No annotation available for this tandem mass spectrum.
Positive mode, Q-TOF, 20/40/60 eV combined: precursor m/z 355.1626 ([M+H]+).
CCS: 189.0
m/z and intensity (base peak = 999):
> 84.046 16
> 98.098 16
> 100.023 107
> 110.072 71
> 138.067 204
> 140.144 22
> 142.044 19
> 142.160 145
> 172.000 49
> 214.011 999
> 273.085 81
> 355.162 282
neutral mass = 354.1548
precursor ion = C16H27N4OS2+
formula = C16H26N4OS2
smiles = n1nc(SCC(=O)N(C(C)C)C2CCCCC2)sc1NC1CC1
name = N-cyclohexyl-2-{[5-(cyclopropylamino)-1,3,4-thiadiazol-2-yl]sulfanyl}-N-(propan-2-yl)acetamide
